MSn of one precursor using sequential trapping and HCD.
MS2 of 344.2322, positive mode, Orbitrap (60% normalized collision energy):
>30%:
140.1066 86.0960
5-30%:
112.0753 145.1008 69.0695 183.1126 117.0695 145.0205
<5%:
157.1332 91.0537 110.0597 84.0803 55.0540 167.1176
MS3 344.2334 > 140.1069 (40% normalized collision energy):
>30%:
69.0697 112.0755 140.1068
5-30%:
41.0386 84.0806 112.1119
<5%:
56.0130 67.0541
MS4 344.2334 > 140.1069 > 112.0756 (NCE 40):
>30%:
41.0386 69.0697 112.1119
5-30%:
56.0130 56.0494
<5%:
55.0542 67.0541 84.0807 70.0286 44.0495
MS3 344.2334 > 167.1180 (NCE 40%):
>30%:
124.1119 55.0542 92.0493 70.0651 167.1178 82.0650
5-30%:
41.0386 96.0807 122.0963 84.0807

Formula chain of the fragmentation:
C20H30N3O2+ -(C12H16N2O)-> C8H14NO+ -(C2H4)-> C6H10NO+
C20H30N3O2+ -(C11H15NO)-> C9H15N2O+
1. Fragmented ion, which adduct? [M+H]+
2. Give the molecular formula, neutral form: C20H29N3O2
3. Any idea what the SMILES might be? O=C(NCCC(=O)N1CCCCC1)NCC1CCCc2ccccc21
